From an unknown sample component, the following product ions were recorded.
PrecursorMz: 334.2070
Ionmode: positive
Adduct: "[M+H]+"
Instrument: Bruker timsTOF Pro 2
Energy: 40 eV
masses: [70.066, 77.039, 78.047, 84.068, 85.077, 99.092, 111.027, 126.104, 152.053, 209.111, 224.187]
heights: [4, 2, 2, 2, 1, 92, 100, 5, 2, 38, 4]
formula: C17H27N5S
smiles: CCCn1c(C)nnc1CN1CCN(C(C)c2ccsc2)CC1
